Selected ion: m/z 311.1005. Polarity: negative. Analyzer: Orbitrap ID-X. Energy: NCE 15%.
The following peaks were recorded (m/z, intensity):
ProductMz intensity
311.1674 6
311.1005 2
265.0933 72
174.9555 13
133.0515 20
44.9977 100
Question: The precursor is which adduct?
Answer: [M+HCOO]-
Question: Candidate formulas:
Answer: C12H10N8 (-2.0 ppm), C11H14N4O4 (+3.0 ppm), C9H16F2N4OS (+3.8 ppm); 10 CHNOPSFCl formulas within 5 ppm
Question: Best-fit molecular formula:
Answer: C11H14N4O4
Question: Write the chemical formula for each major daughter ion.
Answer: 265.0933 C11H13N4O4-; 133.0515 C6H5N4-
Question: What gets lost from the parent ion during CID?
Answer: CH2O2 (formic acid from the adduct) to 265.0933
Question: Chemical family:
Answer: Nucleosides, nucleotides, and analogues > Pyrrolopyrimidine nucleosides and nucleotides
Question: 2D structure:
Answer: Nc1ncnc2c1ccn2C1OC(CO)C(O)C1O
Question: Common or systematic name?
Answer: tubercidin
